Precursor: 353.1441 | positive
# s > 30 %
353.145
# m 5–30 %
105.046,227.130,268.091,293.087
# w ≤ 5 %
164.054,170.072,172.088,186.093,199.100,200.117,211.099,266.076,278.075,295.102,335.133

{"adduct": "[M+H]+", "candidate_formulas": "C19H20N4OS (+3.0 ppm), C15H23ClF6 (-6.9 ppm), C16H16N8O2 (-7.9 ppm); 77 CHNOPSFCl formulas within 10 ppm", "formula": "C19H20N4OS", "fragments": "293.087 C16H13N4S+, 227.130 C13H15N4+, 105.046 C6H5N2+", "smiles": "Cc1cc(N2CC(C)OC(c3ccsc3)C2)nc(-c2ccccn2)n1", "instrument": "Bruker timsTOF Pro 2", "collision_energy": "stepped 20/40/60 eV"}
